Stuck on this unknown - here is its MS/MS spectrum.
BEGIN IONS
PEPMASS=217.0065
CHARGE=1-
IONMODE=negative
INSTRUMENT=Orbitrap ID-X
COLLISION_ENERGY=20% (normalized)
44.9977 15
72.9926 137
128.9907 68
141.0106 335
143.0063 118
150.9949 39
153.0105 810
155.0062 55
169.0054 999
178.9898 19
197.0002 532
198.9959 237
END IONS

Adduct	[M-H]-
Precursor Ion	C9H7ClFO3-
Formula	C9H8ClFO3
Smiles	O=C(O)C(O)Cc1c(F)cccc1Cl
Name	3-(2-chloro-6-fluorophenyl)-2-hydroxypropanoic acid
